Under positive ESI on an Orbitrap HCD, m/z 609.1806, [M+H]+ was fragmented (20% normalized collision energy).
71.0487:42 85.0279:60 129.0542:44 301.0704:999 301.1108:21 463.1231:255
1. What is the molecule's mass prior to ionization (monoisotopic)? 608.1741
2. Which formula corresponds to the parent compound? C28H32O15
3. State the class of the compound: Phenylpropanoids and polyketides > Flavonoids > Flavonoid glycosides
4. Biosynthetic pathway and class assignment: Shikimates and Phenylpropanoids; Flavonoids
5. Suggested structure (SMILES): COc1ccc(-c2cc(=O)c3c(O)cc(OC4OC(COC5OC(C)C(O)C(O)C5O)C(O)C(O)C4O)cc3o2)cc1O
6. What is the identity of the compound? diosmin
7. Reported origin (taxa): Citrus reticulata, Citrus deliciosa and 19 more
